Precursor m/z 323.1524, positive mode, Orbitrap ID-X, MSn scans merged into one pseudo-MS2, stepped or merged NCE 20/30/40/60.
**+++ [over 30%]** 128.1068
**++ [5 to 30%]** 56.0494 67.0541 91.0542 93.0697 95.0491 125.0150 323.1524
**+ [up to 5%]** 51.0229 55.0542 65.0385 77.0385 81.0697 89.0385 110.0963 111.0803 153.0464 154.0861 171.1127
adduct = [M+H]+
formula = C17H23ClN2O2
smiles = C12CCC(C(CO)C1)N2C(=O)NC(CC)c1ccc(Cl)cc1
